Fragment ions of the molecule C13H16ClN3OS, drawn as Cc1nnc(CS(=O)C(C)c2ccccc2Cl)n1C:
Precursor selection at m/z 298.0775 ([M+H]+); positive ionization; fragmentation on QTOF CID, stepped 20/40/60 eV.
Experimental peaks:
111.0794 100
160.0543 58
159.0463 5
142.0439 4
103.0548 3
139.0315 3
96.0558 2
Ion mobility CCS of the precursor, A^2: 159.7
